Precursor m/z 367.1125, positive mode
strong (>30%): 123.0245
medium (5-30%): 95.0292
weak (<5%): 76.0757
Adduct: [M+H]+
Neutral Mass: 366.1050
Formula: C17H19FN2O4S
Smiles: N(Cc1ccccc1S(=O)(=O)N(C)CCO)C(=O)c1ccccc1F
Instrument: Bruker timsTOF Pro 2
Collision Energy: 40 eV
Ccs: 177.1
